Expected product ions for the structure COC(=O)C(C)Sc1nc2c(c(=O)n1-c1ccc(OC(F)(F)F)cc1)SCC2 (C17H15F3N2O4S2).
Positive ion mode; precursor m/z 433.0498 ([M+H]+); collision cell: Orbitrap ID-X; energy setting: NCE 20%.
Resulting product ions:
```
- m/z 182.0264 intensidad 26
- m/z 347.0125 intensidad 32
- m/z 401.0230 intensidad 112 "C16H12F3N2O3S2+"
- m/z 433.0492 intensidad 1000 "C17H16F3N2O4S2+"
```
